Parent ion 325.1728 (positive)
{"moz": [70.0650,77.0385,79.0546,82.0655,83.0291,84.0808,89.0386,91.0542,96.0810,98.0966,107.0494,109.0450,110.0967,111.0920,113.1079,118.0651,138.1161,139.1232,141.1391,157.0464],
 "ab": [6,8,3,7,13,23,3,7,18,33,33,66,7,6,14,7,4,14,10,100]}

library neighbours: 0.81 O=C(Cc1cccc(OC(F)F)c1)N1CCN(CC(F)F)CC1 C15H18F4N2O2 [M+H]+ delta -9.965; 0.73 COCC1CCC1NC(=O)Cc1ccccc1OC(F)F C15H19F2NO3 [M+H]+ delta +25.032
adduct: [M+H]+
neutral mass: 324.1649
candidate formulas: C18H26FO2P (+0.2 ppm), C10H22F2N8S (-0.3 ppm), C17H22F2N2O2 (+1.8 ppm), C9H21FN8O4 (-4.5 ppm); 31 CHNOPSFCl formulas within 10 ppm
formula: C17H22F2N2O2
smiles: O=C(Cc1cccc(OC(F)F)c1)N1CCCN2CCCC2C1
instrument: Bruker timsTOF Pro 2
collision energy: 60 eV
ccs: 163.0
